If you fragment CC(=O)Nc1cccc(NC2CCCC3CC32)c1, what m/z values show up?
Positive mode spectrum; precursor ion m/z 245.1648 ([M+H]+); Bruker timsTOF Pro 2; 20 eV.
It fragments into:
> 95.0860[47.3]
> 109.0764[13.1]
> 110.0608[5.3]
> 151.0871[100.0]
> 163.0873[15.8]
> 203.1553[6.6]
> 245.1654[29.8]
CCS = 225.9
